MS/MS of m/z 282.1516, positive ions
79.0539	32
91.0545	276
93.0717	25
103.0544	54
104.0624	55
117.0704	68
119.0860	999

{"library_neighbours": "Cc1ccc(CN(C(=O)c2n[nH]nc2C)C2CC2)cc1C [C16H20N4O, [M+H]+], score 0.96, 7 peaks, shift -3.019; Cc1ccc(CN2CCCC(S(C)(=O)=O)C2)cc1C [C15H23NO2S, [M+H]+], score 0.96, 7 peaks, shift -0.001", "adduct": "[M+H]+", "formula": "C15H23NO2S", "fragments": "119.0860 C9H11+; 117.0704 C9H9+; 104.0624 C8H8+; 103.0544 C8H7+; 79.0539 C6H7+", "name": "N-(1-cyclopropylethyl)-N,2,4,6-tetramethylbenzene-1-sulfonamide", "smiles": "Cc1cc(C)c(S(=O)(=O)N(C)C(C)C2CC2)c(C)c1", "instrument": "Bruker timsTOF Pro 2", "collision_energy": "40 eV", "ccs": "159.1"}
